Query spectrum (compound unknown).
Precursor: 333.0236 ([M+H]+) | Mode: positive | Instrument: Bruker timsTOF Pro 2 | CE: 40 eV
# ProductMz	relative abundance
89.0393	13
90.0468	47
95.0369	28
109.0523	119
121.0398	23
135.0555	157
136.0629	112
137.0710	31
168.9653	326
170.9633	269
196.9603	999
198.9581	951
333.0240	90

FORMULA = C15H13BrN2O2
GROUPS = amide; benzene ring; pyridine; aryl bromide
SMILES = Cc1cc(Br)cc(C(=O)N2CCOc3ccncc32)c1
